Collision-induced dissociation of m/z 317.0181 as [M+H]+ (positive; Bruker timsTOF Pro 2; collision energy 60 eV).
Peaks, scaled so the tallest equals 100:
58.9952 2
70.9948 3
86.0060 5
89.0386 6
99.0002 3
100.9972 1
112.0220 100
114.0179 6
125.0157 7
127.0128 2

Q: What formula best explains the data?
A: C12H13ClN2O2S2
Q: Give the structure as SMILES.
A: Cc1cccc(Cl)c1S(=O)(=O)NC(C)c1nccs1
